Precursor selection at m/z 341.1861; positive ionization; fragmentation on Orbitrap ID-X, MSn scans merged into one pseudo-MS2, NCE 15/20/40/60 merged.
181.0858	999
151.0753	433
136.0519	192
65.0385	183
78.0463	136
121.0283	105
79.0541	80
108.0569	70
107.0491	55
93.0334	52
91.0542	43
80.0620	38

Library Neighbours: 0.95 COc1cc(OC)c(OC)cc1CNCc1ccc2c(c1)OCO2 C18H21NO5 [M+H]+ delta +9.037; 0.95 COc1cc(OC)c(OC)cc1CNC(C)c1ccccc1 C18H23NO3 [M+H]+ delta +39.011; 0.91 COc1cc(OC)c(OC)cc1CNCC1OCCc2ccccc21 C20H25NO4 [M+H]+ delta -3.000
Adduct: [M+H]+
Formula: C20H24N2O3
Fragments: 181.0858 C10H13O3+; 151.0753 C9H11O2+; 136.0519 C8H8O2+; 121.0283 C7H5O2+; 108.0569 C7H8O+
Rdbe: 10
Smiles: COc1cc(OC)c(OC)cc1CNCCc1c[nH]c2ccccc12
